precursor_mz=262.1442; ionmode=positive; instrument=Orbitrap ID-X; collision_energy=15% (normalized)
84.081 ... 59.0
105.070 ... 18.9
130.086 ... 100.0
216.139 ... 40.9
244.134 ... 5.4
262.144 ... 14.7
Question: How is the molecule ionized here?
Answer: [M+H]+
Question: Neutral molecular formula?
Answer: C15H19NO3
Question: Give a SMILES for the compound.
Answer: Cc1cccc(CC(=O)NC2(C(=O)O)CCCC2)c1
